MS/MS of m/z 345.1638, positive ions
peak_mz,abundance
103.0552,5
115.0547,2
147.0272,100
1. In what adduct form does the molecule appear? [M+H]+
2. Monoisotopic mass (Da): 344.1558
3. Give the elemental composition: C19H24N2O2S
4. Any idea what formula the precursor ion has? C19H25N2O2S+
5. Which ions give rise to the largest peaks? 147.0272 C9H7S+
6. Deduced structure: O=C(C1CCN(Cc2csc3ccccc23)CC1)N1CCOCC1
7. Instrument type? Bruker timsTOF Pro 2
8. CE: 60 eV
9. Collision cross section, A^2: 182.1
